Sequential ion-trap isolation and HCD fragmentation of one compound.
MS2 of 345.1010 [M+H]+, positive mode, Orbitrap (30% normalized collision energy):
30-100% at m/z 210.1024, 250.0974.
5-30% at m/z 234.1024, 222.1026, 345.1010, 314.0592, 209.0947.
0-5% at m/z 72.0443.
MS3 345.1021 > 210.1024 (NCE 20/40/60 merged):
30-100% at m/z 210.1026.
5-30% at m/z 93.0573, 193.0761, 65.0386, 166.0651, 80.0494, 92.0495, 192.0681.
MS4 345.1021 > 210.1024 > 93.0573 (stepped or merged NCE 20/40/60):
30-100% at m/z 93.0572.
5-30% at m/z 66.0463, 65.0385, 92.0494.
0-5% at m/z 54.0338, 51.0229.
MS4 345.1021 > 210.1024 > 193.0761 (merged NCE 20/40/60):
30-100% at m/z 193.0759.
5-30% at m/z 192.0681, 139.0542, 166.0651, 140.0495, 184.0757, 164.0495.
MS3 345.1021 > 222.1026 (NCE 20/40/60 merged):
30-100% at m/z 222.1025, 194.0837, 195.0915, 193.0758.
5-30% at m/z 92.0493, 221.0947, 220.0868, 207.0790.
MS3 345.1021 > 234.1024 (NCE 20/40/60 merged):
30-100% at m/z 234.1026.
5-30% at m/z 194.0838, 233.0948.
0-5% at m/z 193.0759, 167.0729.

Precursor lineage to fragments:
C16H17N4O3S+ -(C3H5NO3S)-> C13H12N3+ -(C7H5N2)-> C6H7N+
C16H17N4O3S+ -(C3H5NO3S)-> C13H12N3+ -(H3N)-> C13H9N2+
C16H17N4O3S+ -(C2H5NO3S)-> C14H12N3+
C16H17N4O3S+ -(CH5NO3S)-> C15H12N3+
FORMULA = C16H16N4O3S
SMILES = CNS(=O)(=O)CC(=O)Nc1ccc(-n2ncc3ccccc32)cc1
